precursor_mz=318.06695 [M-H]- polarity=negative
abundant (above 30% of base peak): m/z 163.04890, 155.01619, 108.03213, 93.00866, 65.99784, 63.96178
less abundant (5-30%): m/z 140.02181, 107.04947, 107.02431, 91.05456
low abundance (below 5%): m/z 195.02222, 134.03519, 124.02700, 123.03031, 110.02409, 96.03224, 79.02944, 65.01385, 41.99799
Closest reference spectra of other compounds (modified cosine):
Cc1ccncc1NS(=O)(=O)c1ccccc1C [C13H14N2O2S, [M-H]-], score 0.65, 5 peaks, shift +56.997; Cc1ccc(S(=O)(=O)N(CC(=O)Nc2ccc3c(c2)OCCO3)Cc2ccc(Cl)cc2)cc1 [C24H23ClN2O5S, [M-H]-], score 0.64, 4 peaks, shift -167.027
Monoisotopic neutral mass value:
319.0739
Which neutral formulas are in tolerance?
C13H13N5O3S (+1.0 ppm), C13H11ClFN7 (-2.0 ppm), C10H14FN5O4S (-2.6 ppm), C14H6FN9 (+3.8 ppm), C18H10FN3O2 (-4.6 ppm); 35 CHNOPSFCl formulas within 5 ppm
Which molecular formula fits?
C13H13N5O3S
Count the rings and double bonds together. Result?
10
What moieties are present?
sulfonamide; benzene ring; pyrimidine
Can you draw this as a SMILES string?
c1(NS(=O)(=O)c2ccc(C)cc2)nc2nc(C)cc(=O)n2[nH]1
Instrument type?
Orbitrap ID-X
CE:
NCE 60%
